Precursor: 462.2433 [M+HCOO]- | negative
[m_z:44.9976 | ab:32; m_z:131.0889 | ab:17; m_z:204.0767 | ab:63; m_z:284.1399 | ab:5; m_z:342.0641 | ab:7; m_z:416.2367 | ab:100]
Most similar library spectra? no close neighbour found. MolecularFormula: C22H35N3O3Si. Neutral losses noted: CH2O2 (formic acid from the adduct) to 416.2367. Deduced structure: C(C)OC(=O)c1ccc2c(c1)nc(N)n2C1CCC(O[Si](C)(C)C(C)(C)C)CC1. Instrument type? Orbitrap ID-X. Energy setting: 20% (normalized).
